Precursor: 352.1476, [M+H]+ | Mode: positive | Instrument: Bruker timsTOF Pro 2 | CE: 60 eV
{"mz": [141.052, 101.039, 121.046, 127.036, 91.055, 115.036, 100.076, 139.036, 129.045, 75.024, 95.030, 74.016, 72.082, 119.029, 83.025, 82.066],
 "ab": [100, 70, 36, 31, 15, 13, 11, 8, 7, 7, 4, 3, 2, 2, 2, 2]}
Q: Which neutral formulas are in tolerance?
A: C17H19F2N3O3 (+2.5 ppm), C14H23ClF5NO (+4.2 ppm), C16H27ClFNO2S (-9.1 ppm); 63 CHNOPSFCl formulas within 10 ppm
Q: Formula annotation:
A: C17H19F2N3O3
Q: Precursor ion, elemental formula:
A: C17H20F2N3O3+
Q: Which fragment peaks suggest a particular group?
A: 100.076 = methylene-morpholinium; 91.055 = benzyl/tropylium
Q: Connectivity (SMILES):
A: c1ccc(CCC(=O)N2CC(C)OC(c3nc(C)no3)C2)c(F)c1F
Q: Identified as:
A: 3-(2,3-difluorophenyl)-1-[(2R,6R)-2-methyl-6-(3-methyl-1,2,4-oxadiazol-5-yl)morpholin-4-yl]propan-1-one
